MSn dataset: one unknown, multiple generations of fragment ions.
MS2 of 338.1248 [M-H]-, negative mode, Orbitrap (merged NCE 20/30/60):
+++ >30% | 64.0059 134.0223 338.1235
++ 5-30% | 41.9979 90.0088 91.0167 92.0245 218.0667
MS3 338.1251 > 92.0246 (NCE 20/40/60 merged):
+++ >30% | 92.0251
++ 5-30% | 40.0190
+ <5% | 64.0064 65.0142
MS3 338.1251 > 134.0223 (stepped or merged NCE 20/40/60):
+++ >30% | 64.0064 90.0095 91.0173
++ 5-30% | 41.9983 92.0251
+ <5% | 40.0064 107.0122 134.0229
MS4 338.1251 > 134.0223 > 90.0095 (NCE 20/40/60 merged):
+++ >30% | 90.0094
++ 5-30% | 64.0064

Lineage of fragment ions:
C17H16N5O3- -(C12H14NO2)-> C5H2N4O- -(CH2NO)-> C4N3-
So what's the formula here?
C17H17N5O3
Proposed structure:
C(C)(=O)c1ccc(C(=O)NCc2nnc3c(OCC)nccn23)cc1
